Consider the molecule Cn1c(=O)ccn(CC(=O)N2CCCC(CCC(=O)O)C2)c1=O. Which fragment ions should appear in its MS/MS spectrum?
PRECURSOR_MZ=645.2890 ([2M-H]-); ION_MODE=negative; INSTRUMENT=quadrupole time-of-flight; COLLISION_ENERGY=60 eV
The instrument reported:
125.036 29
139.051 14
156.103 74
158.111 11
165.032 16
178.039 10
322.141 100
